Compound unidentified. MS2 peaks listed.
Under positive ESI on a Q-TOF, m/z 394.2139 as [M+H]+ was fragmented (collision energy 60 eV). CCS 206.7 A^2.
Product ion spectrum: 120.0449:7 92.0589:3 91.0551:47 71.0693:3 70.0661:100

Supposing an [M+H]+ ion, M works out to 394.2139 - 1.0073 = 393.2066 Da.
Only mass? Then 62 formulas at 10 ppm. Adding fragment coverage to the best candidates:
C20H28FN3O4 +0.6 ppm, 98%
C23H27N3O3 +3.5 ppm, 98%
C13H25F2N9O3 +4.5 ppm, 98%
C20H31N3O3S -5.1 ppm, 98%
Fragment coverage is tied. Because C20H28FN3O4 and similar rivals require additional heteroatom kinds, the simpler C23H27N3O3 is chosen (+3.5 ppm; RDBE 12).
Given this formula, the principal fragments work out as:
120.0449 C7H6NO+, loss of C16H22N2O2
91.0551 C7H7+, loss of C16H21N3O3; benzyl/tropylium
70.0661 C4H8N+, loss of C19H20N2O3; pyrrolinium (proline/pyrrolidine immonium)
Fragment-to-structure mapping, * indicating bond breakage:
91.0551 *Cc1ccccc1
70.0661 *C1CCCN1*
Taken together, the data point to c1cc(C(=O)NC(C)C)ccc1NC(=O)C1CCCN1C(=O)Cc1ccccc1 (C23H27N3O3).
